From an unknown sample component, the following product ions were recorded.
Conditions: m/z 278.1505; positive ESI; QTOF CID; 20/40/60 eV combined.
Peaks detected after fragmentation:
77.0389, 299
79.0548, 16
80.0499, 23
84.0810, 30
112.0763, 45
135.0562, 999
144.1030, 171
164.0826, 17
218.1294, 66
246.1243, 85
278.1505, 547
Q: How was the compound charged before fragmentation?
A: [M+H]+
Q: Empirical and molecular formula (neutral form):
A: C14H19N3O3
Q: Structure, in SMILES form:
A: COC(=O)C1CCN(C(=O)c2cc(C3CC3)[nH]n2)CC1
Q: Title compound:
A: methyl 1-(5-cyclopropyl-1H-pyrazole-3-carbonyl)piperidine-4-carboxylate
